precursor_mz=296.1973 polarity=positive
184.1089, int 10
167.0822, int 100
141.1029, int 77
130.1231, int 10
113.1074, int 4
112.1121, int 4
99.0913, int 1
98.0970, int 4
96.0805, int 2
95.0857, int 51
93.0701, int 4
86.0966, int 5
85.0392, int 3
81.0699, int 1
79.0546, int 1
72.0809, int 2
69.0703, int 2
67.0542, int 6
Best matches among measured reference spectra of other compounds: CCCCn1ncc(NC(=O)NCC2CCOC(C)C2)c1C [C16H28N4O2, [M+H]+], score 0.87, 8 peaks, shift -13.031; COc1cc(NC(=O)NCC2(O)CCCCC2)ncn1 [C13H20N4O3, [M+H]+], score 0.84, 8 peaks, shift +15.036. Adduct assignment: [M+H]+. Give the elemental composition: C15H25N3O3. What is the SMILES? CC(C)(C)c1cc(NC(=O)NC2CCCCC2CO)no1. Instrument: Bruker timsTOF Pro 2. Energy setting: 40 eV. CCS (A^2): 176.0.
